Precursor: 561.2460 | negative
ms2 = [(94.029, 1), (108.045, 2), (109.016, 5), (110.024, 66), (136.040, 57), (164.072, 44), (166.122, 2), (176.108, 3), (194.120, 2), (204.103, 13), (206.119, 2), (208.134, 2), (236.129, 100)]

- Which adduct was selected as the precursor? [2M-H]-
- Empirical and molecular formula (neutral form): C14H19NO5
- Top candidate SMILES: COC1(C)CC(NC(=O)c2ccc(C(=O)O)o2)C1(C)C
- Which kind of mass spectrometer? Bruker timsTOF Pro 2
- Which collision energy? 60 eV
- CCS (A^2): 239.5
